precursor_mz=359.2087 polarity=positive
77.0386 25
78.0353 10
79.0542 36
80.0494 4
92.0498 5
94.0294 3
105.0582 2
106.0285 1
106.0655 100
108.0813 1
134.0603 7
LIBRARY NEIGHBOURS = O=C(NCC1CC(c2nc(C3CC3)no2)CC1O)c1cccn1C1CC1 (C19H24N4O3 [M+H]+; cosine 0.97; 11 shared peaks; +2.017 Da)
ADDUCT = [M+H]+
FORMULA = C19H26N4O3
FRAGMENTS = 134.0603 C8H8NO+; 106.0655 C7H8N+; 79.0542 C6H7+; 78.0353 C5H4N+; 77.0386 C6H5+
GROUPS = amide
SMILES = N(C(=O)c1cccn1C1CC1)C(c1nc(C(C)C)no1)C1CCOCC1
INSTRUMENT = Bruker timsTOF Pro 2
COLLISION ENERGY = 60 eV
CCS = 187.3
